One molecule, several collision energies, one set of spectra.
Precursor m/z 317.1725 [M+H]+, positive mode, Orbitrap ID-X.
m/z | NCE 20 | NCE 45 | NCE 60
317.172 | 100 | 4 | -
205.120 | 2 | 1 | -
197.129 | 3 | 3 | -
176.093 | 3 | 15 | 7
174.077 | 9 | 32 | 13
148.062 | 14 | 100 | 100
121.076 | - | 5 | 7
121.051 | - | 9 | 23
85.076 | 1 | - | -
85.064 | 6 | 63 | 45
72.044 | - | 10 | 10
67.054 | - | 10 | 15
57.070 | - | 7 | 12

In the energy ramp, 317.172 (C15H21N6O2+) starts as the base peak and 148.062 (C6H6N5+) ends as it.
fragments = 176.093 C8H10N5+; 174.077 C8H8N5+; 148.062 C6H6N5+; 121.051 C5H5N4+; 85.064 C5H9O+; 72.044 C3H6NO+; 67.054 C5H7+; 57.070 C4H9+
formula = C15H20N6O2
smiles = CN(C(=O)C1CCCCO1)C1CN(c2ccc3nncn3n2)C1
